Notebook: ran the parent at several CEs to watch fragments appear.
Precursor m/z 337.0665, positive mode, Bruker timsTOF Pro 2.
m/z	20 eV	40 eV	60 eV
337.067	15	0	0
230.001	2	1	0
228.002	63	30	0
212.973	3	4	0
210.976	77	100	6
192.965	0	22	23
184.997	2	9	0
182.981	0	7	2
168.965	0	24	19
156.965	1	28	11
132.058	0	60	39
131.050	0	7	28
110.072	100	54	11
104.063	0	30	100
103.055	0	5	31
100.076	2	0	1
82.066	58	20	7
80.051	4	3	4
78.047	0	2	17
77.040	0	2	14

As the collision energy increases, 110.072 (C5H8N3+) gives way to 104.063 (C8H8+) as the dominant ion.
Selected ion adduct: [M+H]+
MS2 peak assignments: 228.002 C9H11BrNO+, 210.976 C9H8BrO+, 192.965 C9H6Br+, 168.965 C7H6Br+, 156.965 C6H6Br+, 131.050 C9H7O+, 110.072 C5H8N3+, 104.063 C8H8+
Formula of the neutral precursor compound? C14H17BrN4O
Structure, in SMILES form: CCc1ccc(Br)cc1C(=O)NC(C)(C)c1c[nH]nn1
